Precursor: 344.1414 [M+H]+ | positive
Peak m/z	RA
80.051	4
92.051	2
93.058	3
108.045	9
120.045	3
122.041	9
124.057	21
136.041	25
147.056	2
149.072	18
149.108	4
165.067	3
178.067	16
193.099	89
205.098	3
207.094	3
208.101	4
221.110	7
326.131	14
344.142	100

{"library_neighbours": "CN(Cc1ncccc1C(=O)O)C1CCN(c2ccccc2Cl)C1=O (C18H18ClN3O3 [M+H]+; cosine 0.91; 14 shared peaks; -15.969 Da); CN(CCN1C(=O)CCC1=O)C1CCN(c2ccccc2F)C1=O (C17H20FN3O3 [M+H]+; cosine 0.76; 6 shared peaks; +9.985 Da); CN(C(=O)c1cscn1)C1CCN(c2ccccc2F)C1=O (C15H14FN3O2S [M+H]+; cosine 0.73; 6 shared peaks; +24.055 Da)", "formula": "C18H18FN3O3", "neutral_losses": "H2O (water) to 326.131", "smiles": "CN(Cc1ncccc1C(=O)O)C1CCN(c2ccccc2F)C1=O", "instrument": "Bruker timsTOF Pro 2", "collision_energy": "stepped 20/40/60 eV", "ccs": "178.5"}
